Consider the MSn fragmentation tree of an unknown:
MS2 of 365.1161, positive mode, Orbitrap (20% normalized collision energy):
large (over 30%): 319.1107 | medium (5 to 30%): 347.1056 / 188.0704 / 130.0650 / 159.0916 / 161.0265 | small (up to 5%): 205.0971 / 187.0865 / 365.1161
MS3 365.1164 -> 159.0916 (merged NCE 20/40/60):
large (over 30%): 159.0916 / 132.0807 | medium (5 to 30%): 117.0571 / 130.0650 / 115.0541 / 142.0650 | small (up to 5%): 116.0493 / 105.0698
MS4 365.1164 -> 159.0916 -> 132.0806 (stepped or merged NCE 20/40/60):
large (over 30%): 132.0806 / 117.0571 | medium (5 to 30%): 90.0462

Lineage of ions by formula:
C17H21N2O5S+ -(C7H10O5S)-> C10H11N2+ -(CHN)-> C9H10N+
{"adduct": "[M+H]+", "formula": "C17H20N2O5S", "smiles": "O=C(CC1CCS(=O)(=O)C1)NC(Cc1c[nH]c2ccccc12)C(=O)O"}
